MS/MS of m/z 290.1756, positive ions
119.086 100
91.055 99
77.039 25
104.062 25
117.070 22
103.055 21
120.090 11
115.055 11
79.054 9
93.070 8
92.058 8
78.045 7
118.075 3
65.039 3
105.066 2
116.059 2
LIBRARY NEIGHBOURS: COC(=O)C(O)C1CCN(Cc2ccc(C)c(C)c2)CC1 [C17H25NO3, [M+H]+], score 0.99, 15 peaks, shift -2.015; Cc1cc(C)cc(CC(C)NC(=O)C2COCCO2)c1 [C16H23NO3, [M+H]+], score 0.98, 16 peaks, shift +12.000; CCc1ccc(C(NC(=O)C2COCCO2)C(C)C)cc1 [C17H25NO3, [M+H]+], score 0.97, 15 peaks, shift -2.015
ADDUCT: [M+H]+
CANDIDATE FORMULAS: C17H23NO3 (+1.8 ppm), C15H25F2NS (+2.6 ppm), C12H23F4NO2 (+6.3 ppm), C10H20FN7O2 (+7.2 ppm); 11 CHNOPSFCl formulas within 10 ppm
FORMULA: C17H23NO3
PRECURSOR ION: C17H24NO3+
FRAGMENTS: 119.086 C9H11+, 117.070 C9H9+, 104.062 C8H8+, 91.055 C7H7+, 77.039 C6H5+
DIAGNOSTIC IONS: 91.055 = benzyl/tropylium, 77.039 = phenyl
SMILES: Cc1ccc(CN(C(=O)C2COCCO2)C2CC2)cc1C
NAME: N-cyclopropyl-N-[(3,4-dimethylphenyl)methyl]-1,4-dioxane-2-carboxamide
INSTRUMENT: Bruker timsTOF Pro 2
COLLISION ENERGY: 60 eV
CCS: 168.6
